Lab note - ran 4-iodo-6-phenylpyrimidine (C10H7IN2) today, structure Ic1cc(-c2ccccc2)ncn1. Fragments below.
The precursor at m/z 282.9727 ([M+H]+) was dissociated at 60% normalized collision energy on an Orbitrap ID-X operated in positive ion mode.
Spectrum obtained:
91.0541 4
102.0463 69
128.0495 20
129.0573 31
130.0652 45
155.0605 100 C10H7N2+
156.0684 36 C10H8N2+
282.9746 3
